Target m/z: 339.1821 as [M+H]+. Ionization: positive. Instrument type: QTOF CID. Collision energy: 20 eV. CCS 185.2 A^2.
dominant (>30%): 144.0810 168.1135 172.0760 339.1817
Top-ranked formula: C19H22N4O2
What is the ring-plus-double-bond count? 11
Common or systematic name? 1-[4-(3-methyl-1,2,4-oxadiazol-5-yl)piperidin-1-yl]-2-(4-methyl-1H-indol-3-yl)ethan-1-one
Suggested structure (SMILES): Cc1noc(C2CCN(C(=O)Cc3c[nH]c4cccc(C)c34)CC2)n1
